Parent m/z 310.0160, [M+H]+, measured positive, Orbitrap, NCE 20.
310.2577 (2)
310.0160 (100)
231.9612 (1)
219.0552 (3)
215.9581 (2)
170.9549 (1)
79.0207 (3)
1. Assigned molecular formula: C10H11BrF3N3
2. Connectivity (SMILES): FC(F)(F)C1CCN(c2ncc(Br)cn2)CC1
